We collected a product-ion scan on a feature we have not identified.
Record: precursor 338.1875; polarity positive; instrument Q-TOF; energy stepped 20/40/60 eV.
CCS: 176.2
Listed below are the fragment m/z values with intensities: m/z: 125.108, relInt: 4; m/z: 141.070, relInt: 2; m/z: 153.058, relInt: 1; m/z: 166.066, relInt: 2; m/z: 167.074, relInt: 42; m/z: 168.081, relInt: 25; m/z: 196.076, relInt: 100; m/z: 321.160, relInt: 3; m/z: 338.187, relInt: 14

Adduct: [M+H]+
Precursor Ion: C20H24N3O2+
Formula: C20H23N3O2
Smiles: Cc1c(C(=O)NC2CCCC(C(N)=O)C2)cccc1-c1ccccn1
